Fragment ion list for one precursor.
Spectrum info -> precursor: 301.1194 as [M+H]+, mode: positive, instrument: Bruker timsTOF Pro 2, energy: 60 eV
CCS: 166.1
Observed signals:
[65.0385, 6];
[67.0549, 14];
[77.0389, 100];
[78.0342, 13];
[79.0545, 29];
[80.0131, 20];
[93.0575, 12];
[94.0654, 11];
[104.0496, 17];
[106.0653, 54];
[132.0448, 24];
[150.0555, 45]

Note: [M+H]+ assumed; M = 301.1194 - 1.0073 = 300.1121 Da.
Within 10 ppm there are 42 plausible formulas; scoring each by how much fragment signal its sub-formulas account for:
C13H17FN2O5 -0.1 ppm, 100%
C9H16N8O2S +1.4 ppm, 100%
C16H16N2O4 +3.7 ppm, 100%
Equal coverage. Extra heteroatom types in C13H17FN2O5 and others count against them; C16H16N2O4 stands (+3.7 ppm, RDBE 10).
Observed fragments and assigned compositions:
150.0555 C8H8NO2+, loss of C8H9NO2
132.0448 C8H6NO+, loss of C8H11NO3
106.0653 C7H8N+, loss of C9H9NO4
79.0545 C6H7+, loss of C10H10N2O4
77.0389 C6H5+, loss of C10H12N2O4; phenyl
Each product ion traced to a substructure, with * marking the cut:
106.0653 *CN(*)c1ccccc1
79.0545 *c1ccccc1
77.0389 *c1ccccc1
Spectrum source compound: O=C(O)CN(C(=O)c1noc2c1CCCC2)c1ccccc1, C16H16N2O4.
